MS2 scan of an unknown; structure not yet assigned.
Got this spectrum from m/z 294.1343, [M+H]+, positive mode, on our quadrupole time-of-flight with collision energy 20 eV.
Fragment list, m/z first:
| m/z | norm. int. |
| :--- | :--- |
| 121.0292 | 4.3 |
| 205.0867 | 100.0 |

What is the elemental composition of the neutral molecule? C15H19NO5. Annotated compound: (2R)-2-({3-[(oxolan-2-yl)methoxy]phenyl}formamido)propanoic acid. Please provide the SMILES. CC(NC(=O)c1cccc(OCC2CCCO2)c1)C(=O)O.
